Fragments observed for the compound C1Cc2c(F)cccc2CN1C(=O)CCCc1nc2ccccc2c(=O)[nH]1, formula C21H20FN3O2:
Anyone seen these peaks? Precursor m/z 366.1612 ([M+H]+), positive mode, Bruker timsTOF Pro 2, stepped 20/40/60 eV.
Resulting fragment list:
|m/z|norm. int.|
|:---|:---|
|152.088|17|
|173.072|15|
|187.088|100|
|215.083|91|
|366.162|79|
